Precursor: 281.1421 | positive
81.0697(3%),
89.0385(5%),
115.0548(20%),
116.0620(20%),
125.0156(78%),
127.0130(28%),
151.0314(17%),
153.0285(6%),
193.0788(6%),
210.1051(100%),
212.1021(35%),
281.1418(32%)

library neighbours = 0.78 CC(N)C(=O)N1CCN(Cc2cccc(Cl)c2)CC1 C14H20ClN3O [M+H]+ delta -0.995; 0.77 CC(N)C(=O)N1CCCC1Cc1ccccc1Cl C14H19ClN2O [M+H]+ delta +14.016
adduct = [M+H]+
candidate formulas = C15H21ClN2O (+2.1 ppm), C13H17FN4O2 (+4.5 ppm), C8H18ClFN8 (+7.6 ppm); 21 CHNOPSFCl formulas within 10 ppm
formula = C15H21ClN2O
diagnostic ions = 125.0156 = chlorobenzyl
smiles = c1cc(C2CCCCCN2C(=O)C(C)N)ccc1Cl
instrument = Bruker timsTOF Pro 2
collision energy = stepped 20/40/60 eV
ccs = 165.0
